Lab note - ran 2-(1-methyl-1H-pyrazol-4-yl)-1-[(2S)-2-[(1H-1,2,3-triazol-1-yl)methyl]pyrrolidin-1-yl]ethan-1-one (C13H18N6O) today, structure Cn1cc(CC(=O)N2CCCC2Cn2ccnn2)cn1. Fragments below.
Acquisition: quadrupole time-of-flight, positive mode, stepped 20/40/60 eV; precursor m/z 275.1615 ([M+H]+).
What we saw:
MINOR, up to 5% | 176.119 [C10H14N3+]
INTERMEDIATE, 5 to 30% | 84.082 [C5H10N+]
DOMINANT, over 30% | 95.061 [C5H7N2+] 206.130 [C11H16N3O+]
